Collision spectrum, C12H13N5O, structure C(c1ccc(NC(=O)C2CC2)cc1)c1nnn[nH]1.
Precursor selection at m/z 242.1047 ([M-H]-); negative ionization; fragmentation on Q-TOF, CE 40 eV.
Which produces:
```
84.045;0.31
92.051;0.56
118.066;0.24
119.061;1.00
130.053;0.37
144.056;0.65
160.077;0.90
187.087;0.59
```
Ion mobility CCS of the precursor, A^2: 167.0
